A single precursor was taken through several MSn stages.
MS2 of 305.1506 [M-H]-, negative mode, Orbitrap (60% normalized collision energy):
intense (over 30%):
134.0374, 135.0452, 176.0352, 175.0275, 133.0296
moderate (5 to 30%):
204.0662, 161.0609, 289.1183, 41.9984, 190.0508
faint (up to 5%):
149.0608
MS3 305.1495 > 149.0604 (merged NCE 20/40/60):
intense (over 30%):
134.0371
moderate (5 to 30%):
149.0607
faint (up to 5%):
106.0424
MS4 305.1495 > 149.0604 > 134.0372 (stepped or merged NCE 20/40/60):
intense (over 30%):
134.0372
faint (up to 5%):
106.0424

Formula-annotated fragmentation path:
C16H21N2O4- -(C7H12N2O2)-> C9H9O2- -(CH3)-> C8H6O2-
1. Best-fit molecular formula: C16H22N2O4
2. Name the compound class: Phenylpropanoids and polyketides > Cinnamic acids and derivatives > Hydroxycinnamic acids and derivatives
3. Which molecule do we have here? (E)-N-(4-acetamidobutyl)-3-(4-hydroxy-3-methoxyphenyl)prop-2-enamide
4. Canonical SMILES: COc1cc(C=CC(=O)NCCCCNC(C)=O)ccc1O
